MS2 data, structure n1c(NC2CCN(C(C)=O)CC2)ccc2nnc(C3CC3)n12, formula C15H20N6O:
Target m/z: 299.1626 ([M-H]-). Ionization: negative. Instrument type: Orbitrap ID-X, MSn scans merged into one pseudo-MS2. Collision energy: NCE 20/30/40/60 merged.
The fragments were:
**+ ≤ 5 %** 68.050 [C4H6N-]; 78.022; 88.019; 89.015; 132.057; 200.094 [C10H10N5-]
**++ 5–30 %** 174.079 [C8H8N5-]; 299.163 [C15H19N6O-]
**+++ > 30 %** 159.068 [C8H7N4-]; 257.152 [C13H17N6-]
